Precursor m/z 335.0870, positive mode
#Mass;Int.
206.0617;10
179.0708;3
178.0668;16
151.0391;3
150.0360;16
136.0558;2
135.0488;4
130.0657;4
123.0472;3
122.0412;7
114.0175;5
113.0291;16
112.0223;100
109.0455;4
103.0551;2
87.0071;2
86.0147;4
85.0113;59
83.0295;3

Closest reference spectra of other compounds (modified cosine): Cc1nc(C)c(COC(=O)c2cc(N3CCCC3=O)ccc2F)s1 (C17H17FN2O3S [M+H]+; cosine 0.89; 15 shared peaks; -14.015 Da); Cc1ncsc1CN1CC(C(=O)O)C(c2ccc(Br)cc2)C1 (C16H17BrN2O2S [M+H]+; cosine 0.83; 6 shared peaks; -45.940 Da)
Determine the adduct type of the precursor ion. [M+H]+
What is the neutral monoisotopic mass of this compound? 334.0787
Formulas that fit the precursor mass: C10H21Cl2FN4OS (0.0 ppm), C16H15FN2O3S (+2.9 ppm), C14H12F2N6S (-4.5 ppm), C11H24ClO5PS (+8.0 ppm); 97 CHNOPSFCl formulas within 10 ppm
Elemental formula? C16H15FN2O3S
Calculated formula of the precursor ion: C16H16FN2O3S+
What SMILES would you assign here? Cc1ncsc1COC(=O)c1cc(N2CCCC2=O)ccc1F
Compound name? (4-methyl-1,3-thiazol-5-yl)methyl 2-fluoro-5-(2-oxopyrrolidin-1-yl)benzoate
Which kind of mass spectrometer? Bruker timsTOF Pro 2
Which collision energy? 60 eV
CCS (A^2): 175.0
